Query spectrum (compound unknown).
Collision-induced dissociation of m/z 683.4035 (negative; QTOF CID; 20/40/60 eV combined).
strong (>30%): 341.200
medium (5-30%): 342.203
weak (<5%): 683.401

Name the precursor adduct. [2M-H]-. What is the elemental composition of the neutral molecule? C19H26N4O2. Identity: 2-({[4-(piperidin-1-yl)oxan-4-yl]methyl}amino)-3,4-dihydroquinazolin-4-one. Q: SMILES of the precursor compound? O=c1[nH]c(NCC2(N3CCCCC3)CCOCC2)nc2ccccc12.
